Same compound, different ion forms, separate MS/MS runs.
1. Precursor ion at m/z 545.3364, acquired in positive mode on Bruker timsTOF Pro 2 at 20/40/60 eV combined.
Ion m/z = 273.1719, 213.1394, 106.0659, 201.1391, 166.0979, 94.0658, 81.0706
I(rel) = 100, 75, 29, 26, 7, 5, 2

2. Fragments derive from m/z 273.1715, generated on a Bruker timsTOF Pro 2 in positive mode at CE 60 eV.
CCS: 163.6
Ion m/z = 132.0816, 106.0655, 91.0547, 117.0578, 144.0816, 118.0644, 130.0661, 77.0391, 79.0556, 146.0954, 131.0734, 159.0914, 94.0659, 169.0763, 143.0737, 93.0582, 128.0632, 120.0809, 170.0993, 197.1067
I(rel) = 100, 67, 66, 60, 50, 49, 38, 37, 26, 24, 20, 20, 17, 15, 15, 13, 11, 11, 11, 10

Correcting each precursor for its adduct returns 272.1646 from 545.3364 as [2M+H]+, 272.1642 from 273.1715 as [M+H]+.
Molecular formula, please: C15H20N4O. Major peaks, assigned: from the [M+H]+ precursor, 144.0816 C10H10N+; 132.0816 C9H10N+; 117.0578 C8H7N+; 106.0655 C7H8N+; 91.0547 C7H7+. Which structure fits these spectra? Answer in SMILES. N(c1ccc(CNC(N)=O)cc1)C1CCCC(C#N)C1. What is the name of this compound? ({4-[(3-cyanocyclohexyl)amino]phenyl}methyl)urea.
